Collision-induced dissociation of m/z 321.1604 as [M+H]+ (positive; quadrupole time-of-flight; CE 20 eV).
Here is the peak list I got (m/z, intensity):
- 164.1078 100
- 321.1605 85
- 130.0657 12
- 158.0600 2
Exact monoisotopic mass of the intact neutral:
320.1525
Anyone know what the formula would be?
C20H20N2O2
Top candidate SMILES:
CC1(C)CN(C(=O)CCc2ccc(C#N)cc2)c2ccccc2O1
